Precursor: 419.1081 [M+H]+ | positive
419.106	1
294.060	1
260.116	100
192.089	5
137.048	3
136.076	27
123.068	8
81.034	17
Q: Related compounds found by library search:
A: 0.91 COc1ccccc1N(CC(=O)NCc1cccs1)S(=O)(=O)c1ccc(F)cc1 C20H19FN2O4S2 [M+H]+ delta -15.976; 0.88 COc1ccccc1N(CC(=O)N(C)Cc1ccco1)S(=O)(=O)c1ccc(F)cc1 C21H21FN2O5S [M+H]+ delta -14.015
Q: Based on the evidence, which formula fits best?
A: C20H19FN2O5S
Q: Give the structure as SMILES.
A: COc1ccccc1N(CC(=O)NCc1ccco1)S(=O)(=O)c1ccc(F)cc1
Q: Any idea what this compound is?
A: N-[(furan-2-yl)methyl]-2-[N-(2-methoxyphenyl)-4-fluorobenzenesulfonamido]acetamide
Q: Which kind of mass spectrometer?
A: Bruker timsTOF Pro 2
Q: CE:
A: 20 eV
Q: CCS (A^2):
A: 192.2
